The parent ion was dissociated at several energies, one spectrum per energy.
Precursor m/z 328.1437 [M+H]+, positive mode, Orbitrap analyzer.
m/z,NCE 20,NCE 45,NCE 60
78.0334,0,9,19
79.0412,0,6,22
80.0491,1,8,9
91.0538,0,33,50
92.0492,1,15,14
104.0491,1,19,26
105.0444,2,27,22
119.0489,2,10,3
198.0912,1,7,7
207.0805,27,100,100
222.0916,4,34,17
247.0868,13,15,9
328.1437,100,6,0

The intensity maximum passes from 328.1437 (C21H18N3O+) at low energy to 207.0805 (C15H11O+) at high energy.
Formula	C21H17N3O
Smiles	c1ccc(C2=NN3C(C2)c2ccccc2OC3c2cccnc2)cc1
